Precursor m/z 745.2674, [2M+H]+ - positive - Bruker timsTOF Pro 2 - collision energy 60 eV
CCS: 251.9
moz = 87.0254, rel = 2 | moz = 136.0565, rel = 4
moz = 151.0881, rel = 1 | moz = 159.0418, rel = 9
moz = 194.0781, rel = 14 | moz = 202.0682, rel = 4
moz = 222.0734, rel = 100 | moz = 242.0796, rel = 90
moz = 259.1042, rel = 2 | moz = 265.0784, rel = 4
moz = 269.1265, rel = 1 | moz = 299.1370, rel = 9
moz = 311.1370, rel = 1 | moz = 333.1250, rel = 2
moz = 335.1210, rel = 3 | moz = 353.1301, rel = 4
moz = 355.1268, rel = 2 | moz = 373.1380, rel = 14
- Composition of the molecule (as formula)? C17H19F3N2O4
- Formula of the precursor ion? C34H39F6N4O8+
- Assign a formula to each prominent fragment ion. 299.1370 C15H18F3N2O+; 194.0781 C11H10F2N+; 159.0418 C8H6F3+
- Annotated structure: CC(C)(C(=O)O)C(=O)NC1CC(=O)N(Cc2ccccc2C(F)(F)F)C1
- What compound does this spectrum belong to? 2,2-dimethyl-2-[(5-oxo-1-{[2-(trifluoromethyl)phenyl]methyl}pyrrolidin-3-yl)carbamoyl]acetic acid
